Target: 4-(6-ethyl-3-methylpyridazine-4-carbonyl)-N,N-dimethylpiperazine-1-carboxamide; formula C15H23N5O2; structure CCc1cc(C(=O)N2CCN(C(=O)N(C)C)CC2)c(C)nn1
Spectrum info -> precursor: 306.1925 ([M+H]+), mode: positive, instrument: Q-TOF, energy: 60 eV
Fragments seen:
72.0450 355 "C3H6NO+"; 77.0398 242; 80.0502 115 "C5H6N+"; 91.0548 238; 93.0454 404 "C5H5N2+"; 94.0528 203 "C5H6N2+"; 107.0614 592 "C6H7N2+"; 108.0688 858 "C6H8N2+"; 121.0770 422 "C7H9N2+"; 122.0846 675 "C7H10N2+"; 123.0926 1000 "C7H11N2+"; 137.1084 114
